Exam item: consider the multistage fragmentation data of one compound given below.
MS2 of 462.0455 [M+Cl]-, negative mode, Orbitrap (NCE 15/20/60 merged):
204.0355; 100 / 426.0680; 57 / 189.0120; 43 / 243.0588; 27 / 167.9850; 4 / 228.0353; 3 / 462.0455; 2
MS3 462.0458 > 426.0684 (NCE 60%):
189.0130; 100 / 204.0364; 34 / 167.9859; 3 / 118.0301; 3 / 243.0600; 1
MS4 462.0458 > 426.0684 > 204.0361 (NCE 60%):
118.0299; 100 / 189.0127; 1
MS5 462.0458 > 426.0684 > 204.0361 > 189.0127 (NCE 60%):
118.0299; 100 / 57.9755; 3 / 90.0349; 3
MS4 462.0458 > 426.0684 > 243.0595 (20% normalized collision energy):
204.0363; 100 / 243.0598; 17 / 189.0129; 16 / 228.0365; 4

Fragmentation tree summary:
C21H18Cl2N3O3S- -(ClH)-> C21H17ClN3O3S- -(C8H6ClNO2)-> C13H11N2OS-
Write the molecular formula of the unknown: C21H18ClN3O3S
SMILES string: COc1ccc(-c2cn3c(CC(=O)Nc4ccc(OC)c(Cl)c4)csc3n2)cc1
